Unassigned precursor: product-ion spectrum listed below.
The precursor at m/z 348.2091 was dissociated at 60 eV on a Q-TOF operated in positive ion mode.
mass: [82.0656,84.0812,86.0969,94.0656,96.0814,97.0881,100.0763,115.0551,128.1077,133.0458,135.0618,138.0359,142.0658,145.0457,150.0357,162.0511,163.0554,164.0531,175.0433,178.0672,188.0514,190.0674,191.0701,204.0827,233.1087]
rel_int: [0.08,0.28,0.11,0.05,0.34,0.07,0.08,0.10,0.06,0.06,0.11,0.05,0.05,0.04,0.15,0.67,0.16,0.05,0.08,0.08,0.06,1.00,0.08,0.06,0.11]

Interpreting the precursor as [M+H]+ gives M = 348.2091 - 1.0073, i.e. 347.2018 Da.
Accurate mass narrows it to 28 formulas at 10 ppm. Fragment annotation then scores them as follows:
C19H26FN3O2 +2.6 ppm, 70%
C14H27ClFN7 +5.1 ppm, 52%
C14H29N5O3S +7.8 ppm, 65%
Highest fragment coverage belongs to C19H26FN3O2, which deviates by +2.6 ppm and has RDBE 8.
Given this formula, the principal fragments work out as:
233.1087 C13H14FN2O+, loss of C6H13NO
190.0674 C11H9FNO+, loss of C8H18N2O
178.0672 C10H9FNO+, loss of C9H18N2O
150.0357 C8H5FNO+, loss of C11H22N2O
100.0763 C5H10NO+, loss of C14H17FN2O
96.0814 C6H10N+, loss of C13H17FN2O2
86.0969 C5H12N+, loss of C14H15FN2O2
84.0812 C5H10N+, loss of C14H17FN2O2; tetrahydropyridinium (piperidine type)
82.0656 C5H8N+, loss of C14H19FN2O2
Output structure C1CN(CC(O)CN(C)C2CC2)CCC1c1noc2cc(F)ccc12, formula C19H26FN3O2.
Stereochemistry: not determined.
